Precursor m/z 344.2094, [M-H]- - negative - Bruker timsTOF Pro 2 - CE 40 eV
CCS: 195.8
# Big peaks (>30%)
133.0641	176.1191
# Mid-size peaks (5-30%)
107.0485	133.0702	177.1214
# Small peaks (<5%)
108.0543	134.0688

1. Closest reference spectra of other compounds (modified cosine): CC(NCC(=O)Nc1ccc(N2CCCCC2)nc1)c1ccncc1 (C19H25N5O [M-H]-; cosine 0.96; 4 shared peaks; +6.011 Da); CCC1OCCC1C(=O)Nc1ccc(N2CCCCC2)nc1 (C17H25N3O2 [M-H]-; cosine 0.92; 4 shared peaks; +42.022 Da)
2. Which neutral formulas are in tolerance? C18H27N5O2 (+0.6 ppm), C18H35NOS2 (+1.9 ppm), C13H28ClN9 (+3.1 ppm), C16H32N3O3P (-4.2 ppm), C10H28FN7O5 (+8.9 ppm); 18 CHNOPSFCl formulas within 10 ppm
3. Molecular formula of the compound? C18H27N5O2
4. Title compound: 3-[3-(2-oxopyrrolidin-1-yl)propyl]-1-[6-(piperidin-1-yl)pyridin-3-yl]urea
5. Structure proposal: O=C(NCCCN1CCCC1=O)Nc1ccc(N2CCCCC2)nc1
